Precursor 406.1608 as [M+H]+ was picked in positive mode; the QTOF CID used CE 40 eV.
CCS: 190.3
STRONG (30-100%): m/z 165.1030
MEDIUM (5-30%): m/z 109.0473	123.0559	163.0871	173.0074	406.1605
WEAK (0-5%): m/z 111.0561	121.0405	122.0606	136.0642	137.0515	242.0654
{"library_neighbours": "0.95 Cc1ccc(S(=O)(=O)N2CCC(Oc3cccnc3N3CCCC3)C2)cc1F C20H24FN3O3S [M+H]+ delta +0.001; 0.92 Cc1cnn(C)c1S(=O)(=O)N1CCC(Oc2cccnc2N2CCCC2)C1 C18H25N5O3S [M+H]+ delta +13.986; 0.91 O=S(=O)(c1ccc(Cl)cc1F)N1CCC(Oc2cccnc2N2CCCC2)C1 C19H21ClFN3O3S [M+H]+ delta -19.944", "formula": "C20H24FN3O3S", "precursor_ion": "C20H25FN3O3S+", "groups": "sulfonamide, benzene ring, pyridine, pyrrolidine, aryl fluoride", "smiles": "c1cc(C)cc(S(=O)(=O)N2CCC(Oc3cccnc3N3CCCC3)C2)c1F"}
